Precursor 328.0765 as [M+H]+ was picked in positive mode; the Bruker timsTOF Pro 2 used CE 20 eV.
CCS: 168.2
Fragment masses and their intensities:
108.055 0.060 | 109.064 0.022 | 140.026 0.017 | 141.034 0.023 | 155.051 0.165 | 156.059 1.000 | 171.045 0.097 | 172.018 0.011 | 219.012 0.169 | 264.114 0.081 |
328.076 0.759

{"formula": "C13H14FN3O4S", "smiles": "COc1cc(F)c(S(=O)(=O)N(C)c2cnccn2)cc1OC"}
